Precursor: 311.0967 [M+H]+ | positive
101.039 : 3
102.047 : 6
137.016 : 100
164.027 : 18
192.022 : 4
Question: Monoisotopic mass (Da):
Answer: 310.0884
Question: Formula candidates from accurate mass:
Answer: C15H16ClFN2O2 (+3.2 ppm), C11H14F4N4S (+6.1 ppm), C16H11FN4O2 (+9.1 ppm); 60 CHNOPSFCl formulas within 10 ppm
Question: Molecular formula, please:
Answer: C15H16ClFN2O2
Question: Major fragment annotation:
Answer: 164.027 C9H7ClN+, 102.047 C5H7FO+, 101.039 C5H6FO+
Question: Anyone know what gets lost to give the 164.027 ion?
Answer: C6H10FNO2
Question: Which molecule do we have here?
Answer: [(2S,4S)-1-{[2-(3-chlorophenyl)-1,3-oxazol-4-yl]methyl}-4-fluoropyrrolidin-2-yl]methanol
Question: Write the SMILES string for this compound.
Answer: OCC1CC(F)CN1Cc1coc(-c2cccc(Cl)c2)n1
Question: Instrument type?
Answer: Bruker timsTOF Pro 2
Question: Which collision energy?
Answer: 40 eV
Question: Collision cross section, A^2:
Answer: 173.7
